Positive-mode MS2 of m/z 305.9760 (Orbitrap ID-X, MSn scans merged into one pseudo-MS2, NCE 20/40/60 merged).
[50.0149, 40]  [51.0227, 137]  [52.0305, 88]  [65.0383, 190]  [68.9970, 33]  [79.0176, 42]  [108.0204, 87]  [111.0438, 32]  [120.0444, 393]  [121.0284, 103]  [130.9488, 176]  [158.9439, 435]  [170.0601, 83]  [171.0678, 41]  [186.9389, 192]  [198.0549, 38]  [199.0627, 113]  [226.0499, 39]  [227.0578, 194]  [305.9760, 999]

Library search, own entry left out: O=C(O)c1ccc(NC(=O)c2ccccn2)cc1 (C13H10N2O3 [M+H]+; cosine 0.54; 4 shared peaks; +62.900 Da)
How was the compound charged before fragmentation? [M+H]+
What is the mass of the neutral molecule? 304.9688
Molecular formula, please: C13H8BrNO3
Which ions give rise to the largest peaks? 227.0578 C13H9NO3+, 226.0499 C13H8NO3+, 199.0627 C12H9NO2+, 198.0549 C12H8NO2+, 65.0383 C5H5+
Unsaturation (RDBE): 10
Inferred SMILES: Oc1ccc(-c2nc3cc(O)cc(Br)c3o2)cc1
